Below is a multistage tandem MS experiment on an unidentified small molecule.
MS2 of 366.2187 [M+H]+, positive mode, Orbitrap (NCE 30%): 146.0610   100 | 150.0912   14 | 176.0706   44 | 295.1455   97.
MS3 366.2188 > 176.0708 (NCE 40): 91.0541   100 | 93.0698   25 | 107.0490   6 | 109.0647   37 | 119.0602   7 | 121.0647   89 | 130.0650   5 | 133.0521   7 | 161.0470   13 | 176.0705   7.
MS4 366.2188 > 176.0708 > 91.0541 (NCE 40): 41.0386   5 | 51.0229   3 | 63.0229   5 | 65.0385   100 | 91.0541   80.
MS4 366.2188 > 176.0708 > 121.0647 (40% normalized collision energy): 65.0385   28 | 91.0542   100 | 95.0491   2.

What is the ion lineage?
C19H29FN3O3+ -(C9H19FN2O)-> C10H10NO2+ -(C3H3NO2)-> C7H7+
C19H29FN3O3+ -(C9H19FN2O)-> C10H10NO2+ -(C2HNO)-> C8H9O+
Q: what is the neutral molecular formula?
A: C19H28FN3O3
Q: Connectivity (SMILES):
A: COc1ccccc1C(CNC(=O)N1CCC(F)(CO)C1)N1CCCC1
